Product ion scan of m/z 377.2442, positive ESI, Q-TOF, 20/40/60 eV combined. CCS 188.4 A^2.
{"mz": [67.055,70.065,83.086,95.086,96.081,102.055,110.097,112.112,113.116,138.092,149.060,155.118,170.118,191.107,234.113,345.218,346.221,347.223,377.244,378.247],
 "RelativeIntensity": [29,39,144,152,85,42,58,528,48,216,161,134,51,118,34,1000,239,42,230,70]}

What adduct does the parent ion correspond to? [M+H]+
Anyone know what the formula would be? C21H32N2O4
What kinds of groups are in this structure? methoxy; urea; benzene ring
Any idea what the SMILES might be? COC1(C)CCCN(C(=O)NCC(C)(C)c2ccc3c(c2)OCCO3)CC1
